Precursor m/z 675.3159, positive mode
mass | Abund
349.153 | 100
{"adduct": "[2M+Na]+", "formula": "C19H22N2O3", "fragments": "349.153 C19H22N2NaO3+", "instrument": "Bruker timsTOF Pro 2", "collision_energy": "stepped 20/40/60 eV", "ccs": "262.3"}
